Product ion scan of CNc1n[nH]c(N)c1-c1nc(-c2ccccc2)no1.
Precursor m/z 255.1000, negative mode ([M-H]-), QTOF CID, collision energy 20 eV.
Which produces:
66.010 : 38; 81.044 : 35 "C4H5N2-"; 124.051 : 288; 152.057 : 554 "C5H6N5O-"; 255.100 : 999 "C12H11N6O-"
